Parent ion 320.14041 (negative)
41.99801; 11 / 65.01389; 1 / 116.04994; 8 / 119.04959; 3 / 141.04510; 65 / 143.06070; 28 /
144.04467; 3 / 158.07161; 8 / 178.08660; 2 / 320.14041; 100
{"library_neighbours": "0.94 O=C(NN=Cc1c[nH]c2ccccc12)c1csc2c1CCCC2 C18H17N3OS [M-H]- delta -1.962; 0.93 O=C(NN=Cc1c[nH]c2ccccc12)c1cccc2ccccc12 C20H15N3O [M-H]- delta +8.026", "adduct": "[M-H]-", "candidate_formulas": "C19H19N3O2 (-0.1 ppm), C11H21ClFN7O (-1.0 ppm), C12H19N9S (-2.3 ppm), C14H22F3N3S (-3.0 ppm), C13H25Cl2N5 (-3.2 ppm); 17 CHNOPSFCl formulas within 5 ppm", "formula": "C19H19N3O2", "diagnostic_ions": "41.99801 = cyanate", "smiles": "COc1ccc(CCC(=O)NN=Cc2c[nH]c3ccccc23)cc1", "instrument": "Orbitrap ID-X", "collision_energy": "merged NCE 20/45/60"}
